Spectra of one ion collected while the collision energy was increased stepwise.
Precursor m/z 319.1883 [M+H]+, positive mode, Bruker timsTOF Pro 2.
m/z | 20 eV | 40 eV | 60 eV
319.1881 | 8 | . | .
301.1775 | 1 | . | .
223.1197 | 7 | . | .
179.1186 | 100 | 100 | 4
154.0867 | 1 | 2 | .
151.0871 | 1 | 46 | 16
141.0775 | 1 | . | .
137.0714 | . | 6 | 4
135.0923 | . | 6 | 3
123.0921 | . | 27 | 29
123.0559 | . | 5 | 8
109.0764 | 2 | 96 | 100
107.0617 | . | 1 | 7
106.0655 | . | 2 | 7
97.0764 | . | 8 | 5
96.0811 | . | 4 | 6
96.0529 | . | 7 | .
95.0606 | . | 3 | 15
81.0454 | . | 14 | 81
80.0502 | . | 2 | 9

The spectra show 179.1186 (C10H15N2O+) as the strongest signal at low energy, with 109.0764 (C6H9N2+) taking its place at high energy.
Question: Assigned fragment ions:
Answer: 179.1186 C10H15N2O+, 151.0871 C8H11N2O+, 123.0921 C7H11N2+, 109.0764 C6H9N2+, 95.0606 C5H7N2+, 81.0454 C4H5N2+
Question: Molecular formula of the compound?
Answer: C15H22N6O2
Question: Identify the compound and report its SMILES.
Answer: CCn1cc(C2OCCCC2NC(=O)C(C)n2cncn2)cn1
